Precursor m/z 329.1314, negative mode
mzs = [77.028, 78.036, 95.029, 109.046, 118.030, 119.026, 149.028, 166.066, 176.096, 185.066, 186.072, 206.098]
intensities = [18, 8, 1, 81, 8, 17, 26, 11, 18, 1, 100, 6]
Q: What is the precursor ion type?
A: [M-H]-
Q: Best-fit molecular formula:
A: C18H19FN2O3
Q: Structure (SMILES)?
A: CC(C)CN(Cc1ccccc1F)C(=O)c1cc(C(=O)O)ccn1
Q: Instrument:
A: Bruker timsTOF Pro 2
Q: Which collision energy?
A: 40 eV
Q: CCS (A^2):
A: 183.9
